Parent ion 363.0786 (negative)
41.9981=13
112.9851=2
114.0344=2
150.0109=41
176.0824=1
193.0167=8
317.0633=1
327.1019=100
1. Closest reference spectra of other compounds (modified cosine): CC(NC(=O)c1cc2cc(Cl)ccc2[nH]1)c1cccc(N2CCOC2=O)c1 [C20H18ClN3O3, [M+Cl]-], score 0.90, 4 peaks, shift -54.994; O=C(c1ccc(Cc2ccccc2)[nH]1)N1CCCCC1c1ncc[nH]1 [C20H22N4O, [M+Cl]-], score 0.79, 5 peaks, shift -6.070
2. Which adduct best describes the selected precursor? [M+Cl]-
3. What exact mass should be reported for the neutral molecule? 328.1091
4. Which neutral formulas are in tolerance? C17H17ClN4O (+0.3 ppm), C9H18ClF5N4O (+0.8 ppm), C12H22FO7P (+1.5 ppm), C11H21FN2O6S (-3.8 ppm); 32 CHNOPSFCl formulas within 5 ppm
5. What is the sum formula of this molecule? C17H17ClN4O
6. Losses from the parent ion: ClH (hydrogen chloride) to 327.1019
7. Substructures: amide, benzene ring, indole, piperidine, imidazole, aryl chloride
8. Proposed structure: O=C(c1cc2cc(Cl)ccc2[nH]1)N1CCCCC1c1ncc[nH]1
9. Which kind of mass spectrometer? Orbitrap ID-X
10. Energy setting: NCE 15/20/60 merged
